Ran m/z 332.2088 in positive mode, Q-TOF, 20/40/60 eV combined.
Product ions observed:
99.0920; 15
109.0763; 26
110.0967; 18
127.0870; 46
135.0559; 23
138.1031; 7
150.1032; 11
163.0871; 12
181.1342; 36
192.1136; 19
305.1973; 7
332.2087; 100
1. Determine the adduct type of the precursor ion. [M+H]+
2. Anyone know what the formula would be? C17H25N5O2
3. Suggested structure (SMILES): CN1CCC(N2CCC(NC(=O)c3cc4n(n3)CCC4)CC2)C1=O
